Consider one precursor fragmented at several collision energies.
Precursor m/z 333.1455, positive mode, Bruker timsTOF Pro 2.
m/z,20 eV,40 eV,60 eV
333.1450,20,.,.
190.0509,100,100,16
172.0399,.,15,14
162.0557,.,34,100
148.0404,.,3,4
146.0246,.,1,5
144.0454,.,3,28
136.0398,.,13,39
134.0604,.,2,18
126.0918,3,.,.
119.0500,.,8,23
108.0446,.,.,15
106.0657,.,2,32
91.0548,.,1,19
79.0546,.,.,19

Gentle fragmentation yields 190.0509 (C10H8NO3+) as the main ion, while stronger fragmentation makes 162.0557 (C9H8NO2+) the main ion.
ADDUCT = [M+H]+
FRAGMENTS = 190.0509 C10H8NO3+; 172.0399 C10H6NO2+; 162.0557 C9H8NO2+; 144.0454 C9H6NO+; 136.0398 C7H6NO2+; 134.0604 C8H8NO+; 119.0500 C8H7O+; 108.0446 C6H6NO+
FORMULA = C17H20N2O5
SMILES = CC1Oc2c(cccc2C(=O)N2CC(C(=O)O)CCC2C)NC1=O
NAME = 6-methyl-1-(2-methyl-3-oxo-3,4-dihydro-2H-1,4-benzoxazine-8-carbonyl)piperidine-3-carboxylic acid
